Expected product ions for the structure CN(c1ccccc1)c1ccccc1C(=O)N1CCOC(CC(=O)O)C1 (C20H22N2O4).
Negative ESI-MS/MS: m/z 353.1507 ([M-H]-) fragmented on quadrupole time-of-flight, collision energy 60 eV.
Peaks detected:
>30%: 77.041. 5-30%: 104.052	106.064	221.074. <5%: 93.034	96.045	117.044	166.061.
